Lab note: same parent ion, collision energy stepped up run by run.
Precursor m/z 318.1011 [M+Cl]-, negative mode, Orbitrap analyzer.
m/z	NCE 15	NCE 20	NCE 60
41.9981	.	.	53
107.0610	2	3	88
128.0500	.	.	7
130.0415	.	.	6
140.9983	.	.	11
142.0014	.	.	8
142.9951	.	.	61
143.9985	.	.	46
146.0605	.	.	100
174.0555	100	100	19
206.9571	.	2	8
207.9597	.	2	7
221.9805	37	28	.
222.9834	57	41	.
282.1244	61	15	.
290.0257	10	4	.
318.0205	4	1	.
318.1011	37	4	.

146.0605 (C9H8NO-) becomes the base peak at high energy, while 174.0555 (C10H8NO2-) holds that role at low energy.
{"fragments": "282.1244 C16H16N3O2-; 174.0555 C10H8NO2-; 146.0605 C9H8NO-; 107.0610 C6H7N2-; 41.9981 CNO-", "formula": "C16H17N3O2", "smiles": "Cc1cnccc1NC(=O)NC1c2ccccc2CC1O"}
